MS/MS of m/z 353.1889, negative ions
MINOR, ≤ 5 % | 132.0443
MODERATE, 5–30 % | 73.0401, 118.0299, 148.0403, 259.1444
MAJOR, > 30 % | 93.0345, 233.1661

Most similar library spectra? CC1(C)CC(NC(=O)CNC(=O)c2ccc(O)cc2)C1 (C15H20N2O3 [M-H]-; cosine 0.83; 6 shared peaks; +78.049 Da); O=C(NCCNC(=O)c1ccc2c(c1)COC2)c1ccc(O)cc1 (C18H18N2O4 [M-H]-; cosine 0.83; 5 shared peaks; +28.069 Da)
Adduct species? [M-H]-
Which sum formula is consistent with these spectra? C21H26N2O3
Write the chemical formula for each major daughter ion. 259.1444 C15H19N2O2-, 233.1661 C14H21N2O-, 148.0403 C8H6NO2-, 132.0443 C8H6NO-, 118.0299 C7H4NO-, 93.0345 C6H5O-, 73.0401 C2H5N2O-
SMILES: c1(O)ccc(C(=O)NCC(=O)NCC(Cc2ccccc2)C(C)C)cc1
MS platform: Bruker timsTOF Pro 2
Collision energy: 40 eV
Collision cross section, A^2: 190.9
